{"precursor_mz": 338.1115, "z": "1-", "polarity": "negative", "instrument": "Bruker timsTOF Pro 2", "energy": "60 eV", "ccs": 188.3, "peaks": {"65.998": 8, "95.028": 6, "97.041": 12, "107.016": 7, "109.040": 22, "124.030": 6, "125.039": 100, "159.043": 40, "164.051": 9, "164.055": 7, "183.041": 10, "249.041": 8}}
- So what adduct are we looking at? [M-H]-
- What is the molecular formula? C16H16F3N3O2
- Structure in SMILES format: Cn1nc(C(=O)N2CC(Cc3cccc(C(F)(F)F)c3)C2)cc1O
- What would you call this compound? 1-methyl-3-(3-{[3-(trifluoromethyl)phenyl]methyl}azetidine-1-carbonyl)-1H-pyrazol-5-ol
